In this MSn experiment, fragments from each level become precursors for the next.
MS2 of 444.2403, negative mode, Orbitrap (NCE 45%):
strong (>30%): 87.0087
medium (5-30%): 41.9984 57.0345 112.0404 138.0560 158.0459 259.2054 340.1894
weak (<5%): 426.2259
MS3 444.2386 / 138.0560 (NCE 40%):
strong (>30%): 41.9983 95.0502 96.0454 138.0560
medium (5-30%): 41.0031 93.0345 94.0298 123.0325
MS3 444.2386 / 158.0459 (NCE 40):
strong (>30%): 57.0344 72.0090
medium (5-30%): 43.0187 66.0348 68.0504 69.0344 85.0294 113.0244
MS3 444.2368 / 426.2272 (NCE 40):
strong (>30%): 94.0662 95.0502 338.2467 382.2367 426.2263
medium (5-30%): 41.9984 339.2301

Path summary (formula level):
C25H34NO6-, minus C18H26O4 gives C7H8NO2-
C25H34NO6-, minus C19H26O2 gives C6H8NO4-
C25H34NO6-, minus H2O gives C25H32NO5-
Ionized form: [M-H]-
Predicted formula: C25H35NO6
Q: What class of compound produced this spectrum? Sesquiterpenoids
SMILES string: C1C(C)CC(C)C2C1C=CC(C(C)=CC)C2C(O)=C1C(=O)NC(CC(C)(O)C(=O)O)C1=O
